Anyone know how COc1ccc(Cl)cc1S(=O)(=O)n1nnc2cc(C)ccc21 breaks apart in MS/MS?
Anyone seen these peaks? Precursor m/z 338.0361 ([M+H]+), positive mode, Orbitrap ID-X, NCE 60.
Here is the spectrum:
[51.023 | 82; 53.038 | 66; 65.038 | 110; 75.023 | 149; 77.038 | 184; 78.046 | 61; 86.999 | 85; 93.033 | 65; 94.041 | 134; 95.049 | 990; 104.049 | 66; 105.044 | 216; 110.999 | 150; 111.044 | 158; 113.015 | 172; 125.986 | 282; 129.010 | 972; 130.971 | 1000; 139.005 | 847; 158.966 | 148]
